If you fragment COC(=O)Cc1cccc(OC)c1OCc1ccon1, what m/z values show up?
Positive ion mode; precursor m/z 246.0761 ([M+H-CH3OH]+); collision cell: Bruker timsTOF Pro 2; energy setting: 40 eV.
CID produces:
Major: 149.060, 146.061, 121.066, 91.055, 77.039
Moderate: 175.063, 174.053, 158.061, 136.052, 135.043, 130.067, 130.042, 119.050, 117.035, 103.054, 93.070, 93.036, 90.048, 79.055
